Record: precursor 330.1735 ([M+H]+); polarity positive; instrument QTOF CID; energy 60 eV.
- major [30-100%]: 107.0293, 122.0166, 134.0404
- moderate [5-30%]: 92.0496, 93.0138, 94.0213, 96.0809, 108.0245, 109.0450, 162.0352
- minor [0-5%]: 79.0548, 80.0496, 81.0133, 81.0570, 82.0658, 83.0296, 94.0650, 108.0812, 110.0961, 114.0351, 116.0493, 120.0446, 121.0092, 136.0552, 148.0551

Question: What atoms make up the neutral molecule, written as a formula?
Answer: C17H20FN5O
Question: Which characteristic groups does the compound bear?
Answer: amide, tertiary amine, benzene ring, pyrrolidine, aryl fluoride
Question: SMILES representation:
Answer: CN1CC2CN(C(=O)c3cc(-n4ccnn4)ccc3F)CC2(C)C1
